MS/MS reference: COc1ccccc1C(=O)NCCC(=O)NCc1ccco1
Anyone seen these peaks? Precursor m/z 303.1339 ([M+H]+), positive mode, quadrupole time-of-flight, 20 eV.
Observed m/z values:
81.034 : 15 = C5H5O+, 135.045 : 100 = C8H7O2+, 152.071 : 5 = C8H10NO2+, 164.072 : 15 = C9H10NO2+, 206.082 : 97 = C11H12NO3+, 303.134 : 4 = C16H19N2O4+
